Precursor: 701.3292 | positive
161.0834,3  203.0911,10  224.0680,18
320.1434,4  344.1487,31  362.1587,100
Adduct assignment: [2M+Na]+. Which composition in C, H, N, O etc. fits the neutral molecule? C18H21N5O2. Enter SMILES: CC(=O)N1Cc2ccccc2CC1C(=O)Nc1nnc(C)n1C1CC1. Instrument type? Bruker timsTOF Pro 2. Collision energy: 60 eV. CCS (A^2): 263.7.
